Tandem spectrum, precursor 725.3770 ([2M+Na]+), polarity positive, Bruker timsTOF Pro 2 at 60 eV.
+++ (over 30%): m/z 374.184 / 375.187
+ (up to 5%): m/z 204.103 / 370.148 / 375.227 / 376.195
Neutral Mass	351.1947
Formula	C21H25N3O2
Fragments	374.184 C21H25N3NaO2+
Name	1-(2-methylpropanoyl)-N-(3-phenylpyridin-2-yl)piperidine-4-carboxamide
Smiles	CC(C)C(=O)N1CCC(C(=O)Nc2ncccc2-c2ccccc2)CC1
